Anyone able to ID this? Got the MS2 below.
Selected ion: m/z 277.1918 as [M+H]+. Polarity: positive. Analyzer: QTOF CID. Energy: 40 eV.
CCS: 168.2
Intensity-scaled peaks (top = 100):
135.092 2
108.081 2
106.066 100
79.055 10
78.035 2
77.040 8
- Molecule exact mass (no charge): 276.1838
- Which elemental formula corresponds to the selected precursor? C16H25N2O2+
- List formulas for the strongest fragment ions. 106.066 C7H8N+; 79.055 C6H7+; 77.040 C6H5+
- The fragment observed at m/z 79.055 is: C6H7+
- Neutral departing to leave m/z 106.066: C9H17NO2
- Elemental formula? C16H24N2O2
- How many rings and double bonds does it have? 6
- Which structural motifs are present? ester; methoxy; secondary amine; pyridine
- Candidate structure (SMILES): N(Cc1cccnc1C)CC1(C(=O)OC)CCCCC1
